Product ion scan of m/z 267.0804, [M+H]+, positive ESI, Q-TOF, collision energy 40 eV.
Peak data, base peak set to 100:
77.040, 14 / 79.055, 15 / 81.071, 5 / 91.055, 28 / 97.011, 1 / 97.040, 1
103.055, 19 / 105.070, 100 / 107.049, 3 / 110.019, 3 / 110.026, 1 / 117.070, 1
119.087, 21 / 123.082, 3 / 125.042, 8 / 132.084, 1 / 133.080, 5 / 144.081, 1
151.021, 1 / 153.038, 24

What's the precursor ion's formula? C12H15N2O3S+. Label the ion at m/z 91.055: C7H7+. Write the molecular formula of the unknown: C12H14N2O3S. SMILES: Cc1ccc(S(=O)(=O)Cc2nonc2C)cc1C.
